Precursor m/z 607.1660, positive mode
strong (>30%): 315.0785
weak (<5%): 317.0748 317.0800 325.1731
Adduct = [2M+Na]+
Formula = C14H16N2O3S
Instrument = Bruker timsTOF Pro 2
Collision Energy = stepped 20/40/60 eV
Ccs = 243.9
